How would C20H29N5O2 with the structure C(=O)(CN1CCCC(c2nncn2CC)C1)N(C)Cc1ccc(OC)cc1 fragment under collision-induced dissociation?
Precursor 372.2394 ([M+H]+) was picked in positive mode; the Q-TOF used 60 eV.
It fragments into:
{x=77.0390 y=9 (C6H5+); x=78.0468 y=6 (C6H6+); x=91.0549 y=9 (C7H7+); x=96.0562 y=9 (C4H6N3+); x=96.0810 y=7 (C6H10N+); x=106.0415 y=2 (C5H4N3+); x=121.0654 y=100 (C8H9O+); x=124.0873 y=32 (C6H10N3+); x=150.1036 y=20 (C8H12N3+); x=193.1453 y=4 (C10H17N4+)}
Collision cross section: 196.5
